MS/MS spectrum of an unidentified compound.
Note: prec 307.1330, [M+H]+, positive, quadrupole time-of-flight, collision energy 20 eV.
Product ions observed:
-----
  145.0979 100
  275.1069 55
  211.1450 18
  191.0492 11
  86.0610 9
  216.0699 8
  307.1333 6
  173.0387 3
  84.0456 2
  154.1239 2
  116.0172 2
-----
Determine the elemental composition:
C12H22N2O5S
Annotated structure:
CNC(=O)C1CN(S(=O)(=O)C2(COC)CC2C)CCO1
